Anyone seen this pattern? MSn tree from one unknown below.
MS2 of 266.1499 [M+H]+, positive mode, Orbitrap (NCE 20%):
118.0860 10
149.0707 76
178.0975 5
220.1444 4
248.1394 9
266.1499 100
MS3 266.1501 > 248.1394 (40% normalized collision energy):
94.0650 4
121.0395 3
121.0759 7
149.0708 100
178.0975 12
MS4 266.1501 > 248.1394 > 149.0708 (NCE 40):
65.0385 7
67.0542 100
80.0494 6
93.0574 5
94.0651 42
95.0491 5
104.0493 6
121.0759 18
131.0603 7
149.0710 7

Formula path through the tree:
C13H20N3O3+ -(H2O)-> C13H18N3O2+ -(C5H9NO)-> C8H9N2O+
Formula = C13H19N3O3
Smiles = CC(C)c1ncncc1C(=O)NCC(C)(C)C(=O)O
